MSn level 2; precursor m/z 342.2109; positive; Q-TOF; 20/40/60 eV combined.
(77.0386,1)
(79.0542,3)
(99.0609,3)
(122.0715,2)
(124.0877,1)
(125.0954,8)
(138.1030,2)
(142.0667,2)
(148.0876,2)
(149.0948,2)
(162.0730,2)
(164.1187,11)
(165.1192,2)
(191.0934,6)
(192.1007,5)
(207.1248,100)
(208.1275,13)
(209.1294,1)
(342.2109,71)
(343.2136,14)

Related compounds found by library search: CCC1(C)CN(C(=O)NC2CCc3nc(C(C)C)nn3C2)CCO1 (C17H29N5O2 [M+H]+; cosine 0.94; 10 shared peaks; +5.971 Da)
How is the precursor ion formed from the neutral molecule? [M+H]+
Candidate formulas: C11H31N7OS2 (+1.4 ppm), C16H25F2N5O (+2.7 ppm), C17H34Cl2FN (-4.7 ppm); 23 CHNOPSFCl formulas within 10 ppm
Write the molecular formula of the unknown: C16H25F2N5O
Annotated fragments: 207.1248 C10H15N4O+, 192.1007 C9H12N4O+, 191.0934 C9H11N4O+, 164.1187 C9H14N3+, 99.0609 C6H8F+
Moieties: urea; piperidine
Candidate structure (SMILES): CC(C)c1nnc2n1CC(NC(=O)N1CCC(F)(F)C(C)C1)CC2
